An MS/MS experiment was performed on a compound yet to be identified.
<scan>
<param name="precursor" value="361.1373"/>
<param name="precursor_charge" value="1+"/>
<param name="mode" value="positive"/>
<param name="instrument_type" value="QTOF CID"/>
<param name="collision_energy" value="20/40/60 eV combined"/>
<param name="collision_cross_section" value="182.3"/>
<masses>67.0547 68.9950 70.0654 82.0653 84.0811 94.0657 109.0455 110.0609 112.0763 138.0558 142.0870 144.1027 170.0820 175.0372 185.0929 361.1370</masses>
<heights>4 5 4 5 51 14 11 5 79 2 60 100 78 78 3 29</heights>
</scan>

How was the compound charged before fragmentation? [M+H]+. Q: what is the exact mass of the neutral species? 360.1297. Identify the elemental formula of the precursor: C16H20F3N2O4+. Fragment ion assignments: 175.0372 C8H6F3O+, 144.1027 C7H14NO2+, 112.0763 C6H10NO+. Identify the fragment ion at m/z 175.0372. C8H6F3O+. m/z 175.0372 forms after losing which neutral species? C8H14N2O3. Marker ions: 84.0811 = tetrahydropyridinium (piperidine type). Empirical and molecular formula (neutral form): C16H19F3N2O4. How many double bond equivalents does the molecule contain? 7. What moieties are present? ester; methoxy; urea; benzene ring; piperidine; trifluoromethyl. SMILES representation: COC(=O)C1CCN(C(=O)NCc2ccc(OC(F)(F)F)cc2)CC1.
